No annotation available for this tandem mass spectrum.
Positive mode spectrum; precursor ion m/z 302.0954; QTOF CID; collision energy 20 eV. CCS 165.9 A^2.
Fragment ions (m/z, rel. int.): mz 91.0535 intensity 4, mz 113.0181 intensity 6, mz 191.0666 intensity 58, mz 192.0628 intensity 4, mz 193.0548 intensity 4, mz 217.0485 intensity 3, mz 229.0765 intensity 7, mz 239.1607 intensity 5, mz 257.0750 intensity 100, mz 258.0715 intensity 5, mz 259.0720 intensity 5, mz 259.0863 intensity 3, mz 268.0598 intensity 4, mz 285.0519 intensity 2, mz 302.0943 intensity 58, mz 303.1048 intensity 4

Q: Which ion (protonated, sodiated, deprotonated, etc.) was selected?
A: [M+H]+
Q: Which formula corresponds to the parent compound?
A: C15H15N3O2S
Q: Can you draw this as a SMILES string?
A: O=C1CCC(C(=O)Nc2nc(Cc3ccccc3)cs2)N1
